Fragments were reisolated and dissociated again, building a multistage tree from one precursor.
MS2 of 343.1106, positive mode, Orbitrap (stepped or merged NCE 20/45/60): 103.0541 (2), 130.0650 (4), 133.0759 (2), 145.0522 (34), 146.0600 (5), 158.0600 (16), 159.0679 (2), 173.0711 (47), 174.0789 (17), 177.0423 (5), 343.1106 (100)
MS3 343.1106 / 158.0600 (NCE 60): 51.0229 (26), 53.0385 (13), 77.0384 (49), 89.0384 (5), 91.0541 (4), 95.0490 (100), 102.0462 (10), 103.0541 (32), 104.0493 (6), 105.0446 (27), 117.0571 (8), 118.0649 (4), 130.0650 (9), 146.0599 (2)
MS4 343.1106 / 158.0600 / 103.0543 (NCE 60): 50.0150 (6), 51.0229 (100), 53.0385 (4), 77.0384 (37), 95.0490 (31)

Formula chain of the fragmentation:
C18H19N2O3S+, minus C8H11NO2S gives C10H8NO+, minus C2HNO gives C8H7+
ADDUCT: [M+H]+
FORMULA: C18H18N2O3S
SMILES: Cc1ccc(S(=O)(=O)NCc2cncc(-c3ccco3)c2)cc1C
